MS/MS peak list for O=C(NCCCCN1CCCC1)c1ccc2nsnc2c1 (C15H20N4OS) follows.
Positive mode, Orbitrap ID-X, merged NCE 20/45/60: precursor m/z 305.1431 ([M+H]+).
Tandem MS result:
Mass: 55.0540; 72.0806; 84.0804; 126.1275; 162.9958; 192.0227; 234.0700; 305.1450
height: 28; 45; 62; 246; 881; 34; 162; 1000
ann: C4H7+; C4H10N+; C5H10N+; C8H16N+; C7H3N2OS+; C8H6N3OS+; C11H12N3OS+; -
